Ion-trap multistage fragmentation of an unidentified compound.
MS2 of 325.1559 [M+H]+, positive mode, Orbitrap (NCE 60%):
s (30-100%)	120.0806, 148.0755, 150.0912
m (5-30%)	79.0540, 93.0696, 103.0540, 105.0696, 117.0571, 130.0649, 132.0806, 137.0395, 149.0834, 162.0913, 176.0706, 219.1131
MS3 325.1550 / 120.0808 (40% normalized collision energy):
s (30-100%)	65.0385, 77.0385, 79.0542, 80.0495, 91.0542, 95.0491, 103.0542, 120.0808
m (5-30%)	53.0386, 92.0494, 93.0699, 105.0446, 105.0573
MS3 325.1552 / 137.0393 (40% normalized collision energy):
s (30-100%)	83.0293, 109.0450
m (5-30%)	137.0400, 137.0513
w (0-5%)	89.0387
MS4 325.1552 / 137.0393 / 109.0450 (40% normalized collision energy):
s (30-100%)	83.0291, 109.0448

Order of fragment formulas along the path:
C19H21N2O3+, minus C11H11NO3 gives C8H10N+
{"formula": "C19H20N2O3", "smiles": "O=C(c1cc(=O)[nH]c2c1CCCC2)N1CCOc2ccccc2C1"}
